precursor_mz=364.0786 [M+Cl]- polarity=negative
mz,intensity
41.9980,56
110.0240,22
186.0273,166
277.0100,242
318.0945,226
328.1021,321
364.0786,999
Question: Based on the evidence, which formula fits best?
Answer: C13H14F3N5O2
Question: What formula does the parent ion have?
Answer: C13H14ClF3N5O2-
Question: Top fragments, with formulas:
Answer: 328.1021 C13H13F3N5O2-, 41.9980 CNO-
Question: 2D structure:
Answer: O=C(NCc1nnc2cc(C(F)(F)F)ccn12)N1CCOCC1
Question: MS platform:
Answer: Orbitrap ID-X
Question: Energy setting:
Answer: NCE 15/20/60 merged
